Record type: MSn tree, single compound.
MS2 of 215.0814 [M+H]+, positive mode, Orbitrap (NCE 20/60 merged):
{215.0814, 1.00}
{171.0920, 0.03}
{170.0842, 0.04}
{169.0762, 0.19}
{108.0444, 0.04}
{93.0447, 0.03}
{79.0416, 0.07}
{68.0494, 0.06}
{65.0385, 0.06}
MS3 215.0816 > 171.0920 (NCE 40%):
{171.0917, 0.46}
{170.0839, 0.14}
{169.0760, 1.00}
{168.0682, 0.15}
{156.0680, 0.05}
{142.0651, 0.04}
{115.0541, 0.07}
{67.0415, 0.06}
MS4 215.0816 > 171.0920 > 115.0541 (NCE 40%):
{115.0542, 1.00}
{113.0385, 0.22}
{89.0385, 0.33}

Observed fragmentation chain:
C12H11N2O2+ -(CO2)-> C11H11N2+ -(C2H4N2)-> C9H7+
Which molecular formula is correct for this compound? C12H10N2O2. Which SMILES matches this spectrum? O=C(O)c1ccc(Nc2cccnc2)cc1.
